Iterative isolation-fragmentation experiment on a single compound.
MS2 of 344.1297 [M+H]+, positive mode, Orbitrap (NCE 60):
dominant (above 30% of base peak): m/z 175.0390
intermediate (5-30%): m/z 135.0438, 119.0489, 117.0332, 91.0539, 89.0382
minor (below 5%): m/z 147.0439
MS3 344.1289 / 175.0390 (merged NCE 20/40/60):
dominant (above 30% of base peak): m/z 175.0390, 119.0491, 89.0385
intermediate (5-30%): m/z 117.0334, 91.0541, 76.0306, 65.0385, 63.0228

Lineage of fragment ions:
C19H19FNO4+, minus C9H12FNO gives C10H7O3+
Formula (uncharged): C19H18FNO4. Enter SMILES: COc1cccc2cc(C(=O)NCC(OC)c3cccc(F)c3)oc12.
